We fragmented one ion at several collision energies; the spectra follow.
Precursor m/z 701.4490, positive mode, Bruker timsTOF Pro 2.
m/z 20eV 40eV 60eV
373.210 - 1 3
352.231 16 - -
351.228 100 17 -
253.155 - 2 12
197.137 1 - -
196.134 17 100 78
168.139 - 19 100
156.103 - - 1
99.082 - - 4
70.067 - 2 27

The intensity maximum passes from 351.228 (C19H31N2O4+) at low energy to 168.139 (C10H18NO+) at high energy.
{"adduct": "[2M+H]+", "formula": "C19H30N2O4", "smiles": "CC(C)(C)CC(=O)N1CCCC1C(=O)N1CCC2(CC1)CC2C(=O)O"}
